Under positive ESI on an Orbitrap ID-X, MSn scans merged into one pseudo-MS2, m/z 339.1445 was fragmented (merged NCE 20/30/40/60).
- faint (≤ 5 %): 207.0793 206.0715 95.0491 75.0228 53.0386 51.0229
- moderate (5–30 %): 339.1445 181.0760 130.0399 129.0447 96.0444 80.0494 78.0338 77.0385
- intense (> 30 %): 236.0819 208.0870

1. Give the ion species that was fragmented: [M+H]+
2. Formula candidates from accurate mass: C12H19N8O2P (+1.1 ppm), C13H18F4N4O2 (+1.9 ppm), C18H18N4O3 (-2.0 ppm), C17H22O7 (+2.0 ppm), C13H21F3N4OS (-4.7 ppm); 29 CHNOPSFCl formulas within 5 ppm
3. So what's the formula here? C18H18N4O3
4. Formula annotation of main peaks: 236.0819 C14H10N3O+, 208.0870 C13H10N3+, 80.0494 C5H6N+
5. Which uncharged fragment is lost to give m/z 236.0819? C4H9NO2
6. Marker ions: 77.0385 = phenyl
7. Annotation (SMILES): CCOC(=O)CNC(=O)Cn1c(-c2cccnc2)nc2ccccc21
